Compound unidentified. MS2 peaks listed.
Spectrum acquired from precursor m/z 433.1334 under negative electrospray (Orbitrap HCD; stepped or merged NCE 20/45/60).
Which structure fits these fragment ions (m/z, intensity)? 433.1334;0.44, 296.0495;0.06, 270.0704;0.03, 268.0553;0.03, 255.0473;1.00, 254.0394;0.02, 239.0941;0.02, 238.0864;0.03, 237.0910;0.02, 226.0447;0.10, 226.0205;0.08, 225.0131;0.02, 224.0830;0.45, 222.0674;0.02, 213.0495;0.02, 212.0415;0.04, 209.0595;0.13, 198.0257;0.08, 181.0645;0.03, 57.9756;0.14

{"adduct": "[M-H]-", "formula": "C23H22N4O3S", "smiles": "COc1ccccc1CNC(=O)CSc1nc2c(-c3ccccc3)c[nH]c2c(=O)n1C"}
